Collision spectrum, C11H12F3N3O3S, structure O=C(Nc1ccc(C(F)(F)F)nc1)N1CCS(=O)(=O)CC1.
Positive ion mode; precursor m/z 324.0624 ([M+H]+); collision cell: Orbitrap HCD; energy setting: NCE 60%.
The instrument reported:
189.0270 <213>
187.0313 <1000>
169.0208 <47>
167.0249 <26>
165.0293 <54>
141.0257 <37>
137.0342 <50>
136.0424 <26>
70.0285 <22>
56.0492 <50>
